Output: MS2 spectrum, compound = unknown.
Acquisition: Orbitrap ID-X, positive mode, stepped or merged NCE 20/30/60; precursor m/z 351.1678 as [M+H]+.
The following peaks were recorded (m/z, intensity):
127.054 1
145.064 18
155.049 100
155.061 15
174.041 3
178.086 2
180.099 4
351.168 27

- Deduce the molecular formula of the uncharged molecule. C19H21F3N2O
- Annotation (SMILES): O=C(NCC1CCN(CC(F)(F)F)CC1)c1cccc2ccccc12
